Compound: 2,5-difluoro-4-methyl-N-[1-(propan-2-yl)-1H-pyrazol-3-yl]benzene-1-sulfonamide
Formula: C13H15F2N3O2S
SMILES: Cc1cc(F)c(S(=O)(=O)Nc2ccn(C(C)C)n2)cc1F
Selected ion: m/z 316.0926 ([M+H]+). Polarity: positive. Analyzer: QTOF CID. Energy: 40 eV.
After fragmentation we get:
82.041 74
83.049 85
127.036 11
175.003 58
181.058 78
193.014 32
208.069 100
274.047 28
CCS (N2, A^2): 166.7
